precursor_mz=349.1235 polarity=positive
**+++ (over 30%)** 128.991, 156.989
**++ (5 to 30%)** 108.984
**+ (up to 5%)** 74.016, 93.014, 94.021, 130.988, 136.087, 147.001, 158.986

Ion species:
[M+H]+
Monoisotopic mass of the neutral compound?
348.1153
What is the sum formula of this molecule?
C17H18ClFN4O
Top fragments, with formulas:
128.991 C6H3ClF+, 108.984 C6H2Cl+
Output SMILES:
O=C(c1ccc(F)c(Cl)c1)N1CCCC(c2n[nH]c(C3CC3)n2)C1
Instrument:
Bruker timsTOF Pro 2
Which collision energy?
60 eV
CCS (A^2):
181.2
